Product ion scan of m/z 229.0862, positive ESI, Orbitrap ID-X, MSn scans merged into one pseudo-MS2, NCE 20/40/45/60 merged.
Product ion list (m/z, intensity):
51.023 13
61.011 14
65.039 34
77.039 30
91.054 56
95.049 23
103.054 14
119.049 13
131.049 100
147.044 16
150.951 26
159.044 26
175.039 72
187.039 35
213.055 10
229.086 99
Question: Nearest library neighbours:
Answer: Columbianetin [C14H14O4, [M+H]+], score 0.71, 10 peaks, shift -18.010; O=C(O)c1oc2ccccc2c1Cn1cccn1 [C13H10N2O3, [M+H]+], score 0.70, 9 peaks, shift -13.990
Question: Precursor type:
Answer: [M+H-H2O]+
Question: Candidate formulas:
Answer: C14H14O4 (+1.1 ppm), C7H14N6O2S (-1.7 ppm), C15H10N4 (-4.3 ppm); 9 CHNOPSFCl formulas within 5 ppm
Question: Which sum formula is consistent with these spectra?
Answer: C14H14O4
Question: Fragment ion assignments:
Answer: 187.039 C11H7O3+; 175.039 C10H7O3+; 131.049 C9H7O+; 91.054 C7H7+; 65.039 C5H5+
Question: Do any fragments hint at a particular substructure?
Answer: 91.054 = benzyl/tropylium; 77.039 = phenyl
Question: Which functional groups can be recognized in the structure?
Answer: alcohol; benzene ring
Question: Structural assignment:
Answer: CC1(C)Oc2cc3oc(=O)ccc3cc2CC1O
Question: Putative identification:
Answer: Decursinol
Question: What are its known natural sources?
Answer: Angelica gigas, Phlojodicarpus villosus
